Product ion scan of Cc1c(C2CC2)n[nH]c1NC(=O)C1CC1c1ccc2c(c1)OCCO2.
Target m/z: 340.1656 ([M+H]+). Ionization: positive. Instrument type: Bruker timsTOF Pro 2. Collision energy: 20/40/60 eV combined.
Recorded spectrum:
       M/Z      Abund      label
================================
   340.166        100 C19H22N3O3+
   175.076         52  C11H11O2+
   138.103         47   C7H12N3+
   204.113         40 C11H14N3O+
   103.055         25      C8H7+
   131.050         22     C9H7O+
   322.155         18 C19H20N3O2+
   203.070         11  C12H11O3+
   119.049         10     C8H7O+
   185.060          9   C12H9O2+
    97.064          9
   176.119          8  C10H14N3+
    91.055          6      C7H7+
   147.044          6    C9H7O2+
   164.082          5  C8H10N3O+
   136.087          5   C7H10N3+
    77.039          5      C6H5+
   110.072          5    C5H8N3+
   160.052          5   C8H6N3O+
    96.056          4    C4H6N3+
Ion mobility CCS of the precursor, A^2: 194.3
